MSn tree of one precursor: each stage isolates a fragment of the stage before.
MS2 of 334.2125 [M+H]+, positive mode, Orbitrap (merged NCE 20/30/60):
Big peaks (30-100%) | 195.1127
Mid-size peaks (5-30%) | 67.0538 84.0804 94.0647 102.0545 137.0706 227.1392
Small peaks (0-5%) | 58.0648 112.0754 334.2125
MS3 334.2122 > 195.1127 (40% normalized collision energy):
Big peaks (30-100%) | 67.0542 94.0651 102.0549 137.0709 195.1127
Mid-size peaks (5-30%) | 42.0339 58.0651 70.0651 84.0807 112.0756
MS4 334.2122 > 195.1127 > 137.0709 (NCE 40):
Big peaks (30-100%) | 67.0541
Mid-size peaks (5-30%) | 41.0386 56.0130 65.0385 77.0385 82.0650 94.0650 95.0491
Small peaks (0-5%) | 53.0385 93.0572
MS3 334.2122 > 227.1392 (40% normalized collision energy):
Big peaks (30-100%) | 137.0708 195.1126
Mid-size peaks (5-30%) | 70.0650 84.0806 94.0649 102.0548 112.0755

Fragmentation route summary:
C18H28N3O3+ -(C8H13NO)-> C10H15N2O2+ -(C3H6O)-> C7H9N2O+
C18H28N3O3+ -(C7H9N)-> C11H19N2O3+
Q: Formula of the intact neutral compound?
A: C18H27N3O3
Q: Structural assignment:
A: COCC(C)NC(=O)C1CCCN(C(=O)Nc2cccc(C)c2)C1
